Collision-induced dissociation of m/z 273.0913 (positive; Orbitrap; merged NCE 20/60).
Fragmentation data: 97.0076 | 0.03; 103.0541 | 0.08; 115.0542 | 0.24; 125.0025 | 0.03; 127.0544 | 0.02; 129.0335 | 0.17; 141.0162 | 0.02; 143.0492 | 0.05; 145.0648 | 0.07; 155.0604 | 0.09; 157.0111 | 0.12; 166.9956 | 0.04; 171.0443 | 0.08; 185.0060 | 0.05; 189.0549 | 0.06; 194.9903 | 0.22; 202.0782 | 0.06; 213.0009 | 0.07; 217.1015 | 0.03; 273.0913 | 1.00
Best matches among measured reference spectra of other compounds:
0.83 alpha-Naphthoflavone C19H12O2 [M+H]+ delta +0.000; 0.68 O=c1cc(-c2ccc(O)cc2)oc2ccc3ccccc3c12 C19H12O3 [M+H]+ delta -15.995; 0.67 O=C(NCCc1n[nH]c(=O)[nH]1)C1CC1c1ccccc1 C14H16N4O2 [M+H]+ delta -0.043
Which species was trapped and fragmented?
[M+H]+
Determine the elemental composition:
C19H12O2
How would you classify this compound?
Phenylpropanoids and polyketides > Flavonoids
functional_groups:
benzene ring
Proper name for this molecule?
beta-naphthoflavone
Predicted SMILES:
O=c1cc(-c2ccccc2)oc2ccc3ccccc3c12
